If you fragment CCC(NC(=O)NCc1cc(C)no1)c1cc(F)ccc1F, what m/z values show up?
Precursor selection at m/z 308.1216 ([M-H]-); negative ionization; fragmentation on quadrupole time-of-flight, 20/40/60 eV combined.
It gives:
93.0147; I=67.4 (C6H2F-)
93.0173; I=9.1
96.0093; I=61.8
113.0217; I=100.0 (C6H3F2-)
136.0515; I=19.3 (C6H6N3O-)
167.0187; I=19.4 (C8H3F2NO-)
176.0529; I=10.7
196.0606; I=9.0
204.0810; I=6.9
225.0852; I=11.4 (C11H11F2N2O-)
245.1088; I=9.9
308.1228; I=7.3 (C15H16F2N3O2-)
